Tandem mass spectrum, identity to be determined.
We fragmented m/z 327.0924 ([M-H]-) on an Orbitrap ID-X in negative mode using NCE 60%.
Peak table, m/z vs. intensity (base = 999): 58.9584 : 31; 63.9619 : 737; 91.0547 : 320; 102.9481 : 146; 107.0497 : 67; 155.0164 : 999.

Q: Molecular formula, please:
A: C16H16N4O2S
Q: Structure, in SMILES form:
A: Cc1ccc(S(=O)(=O)Nn2nnc(-c3ccccc3)c2C)cc1
Q: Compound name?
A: 4-methyl-N-(5-methyl-4-phenyl-1H-1,2,3-triazol-1-yl)benzenesulfonamide
